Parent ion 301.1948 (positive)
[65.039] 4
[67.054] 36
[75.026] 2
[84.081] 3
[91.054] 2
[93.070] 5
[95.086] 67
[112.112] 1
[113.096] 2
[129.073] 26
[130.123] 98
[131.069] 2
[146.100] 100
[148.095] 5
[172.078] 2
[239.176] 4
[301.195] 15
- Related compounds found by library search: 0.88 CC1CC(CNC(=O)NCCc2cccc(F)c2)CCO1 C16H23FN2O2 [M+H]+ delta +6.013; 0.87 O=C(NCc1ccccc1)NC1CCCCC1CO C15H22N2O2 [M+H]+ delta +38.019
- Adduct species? [M+H]+
- Deduce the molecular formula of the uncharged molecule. C15H28N2O2S
- Product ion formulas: 146.100 C7H16NS+, 130.123 C7H16NO+, 129.073 C7H13S+, 95.086 C7H11+, 67.054 C5H7+
- Loss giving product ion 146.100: C8H13NO2
- Rings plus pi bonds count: 3
- Putative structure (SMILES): N(C(=O)NC1CCCCC1CO)C1CCC(SCC)C1
- Instrument: Bruker timsTOF Pro 2
- Energy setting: stepped 20/40/60 eV
- CCS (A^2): 176.6
